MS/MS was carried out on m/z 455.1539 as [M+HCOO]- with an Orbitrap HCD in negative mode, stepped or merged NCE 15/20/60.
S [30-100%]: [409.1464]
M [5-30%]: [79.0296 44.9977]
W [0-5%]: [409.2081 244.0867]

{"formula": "C22H20F2N4O2", "class": "Organoheterocyclic compounds > Diazines > Pyrimidines and pyrimidine derivatives", "smiles": "Cc1cc(CNC(=O)c2cc(C(=O)NCc3ccc(F)c(C)c3)ncn2)ccc1F"}
